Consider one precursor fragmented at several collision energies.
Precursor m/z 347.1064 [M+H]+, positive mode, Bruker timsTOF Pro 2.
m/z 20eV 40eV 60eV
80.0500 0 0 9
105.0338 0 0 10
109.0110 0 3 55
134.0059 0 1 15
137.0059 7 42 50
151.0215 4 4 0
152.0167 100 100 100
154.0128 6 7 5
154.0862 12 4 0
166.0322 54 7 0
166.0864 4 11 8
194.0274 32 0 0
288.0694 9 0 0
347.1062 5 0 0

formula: C17H18N2O4S
smiles: COc1cc(NC(=O)c2ccccc2SCC(N)=O)cc(OC)c1
